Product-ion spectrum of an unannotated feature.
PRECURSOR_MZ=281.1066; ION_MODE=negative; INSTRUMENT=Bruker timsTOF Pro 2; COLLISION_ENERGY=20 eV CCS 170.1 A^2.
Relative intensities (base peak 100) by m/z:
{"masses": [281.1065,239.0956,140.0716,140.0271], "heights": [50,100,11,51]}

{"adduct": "[M-H]-", "formula": "C14H19ClN2O2", "smiles": "CC(=O)NC(C(=O)Nc1ccc(C)c(Cl)c1)C(C)C", "name": "N-(3-chloro-4-methylphenyl)-2-acetamido-3-methylbutanamide"}
